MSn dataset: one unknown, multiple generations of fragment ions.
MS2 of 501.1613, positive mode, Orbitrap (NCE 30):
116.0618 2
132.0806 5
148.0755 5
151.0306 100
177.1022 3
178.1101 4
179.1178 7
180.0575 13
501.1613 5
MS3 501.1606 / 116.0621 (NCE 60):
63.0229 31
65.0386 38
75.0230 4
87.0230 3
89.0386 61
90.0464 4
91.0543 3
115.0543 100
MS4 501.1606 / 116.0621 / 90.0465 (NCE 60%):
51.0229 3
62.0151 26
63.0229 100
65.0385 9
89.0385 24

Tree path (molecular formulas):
C26H30ClN2O4S+, minus C17H22ClN2O4S gives C9H8+, minus C2H2 gives C7H6+
ADDUCT: [M+H]+
FORMULA: C26H29ClN2O4S
SMILES: N(CCO)(c1ccccc1CN(C)CC=Cc1ccc(Cl)cc1)S(=O)(=O)c1ccc(OC)cc1
NAME: kn-93
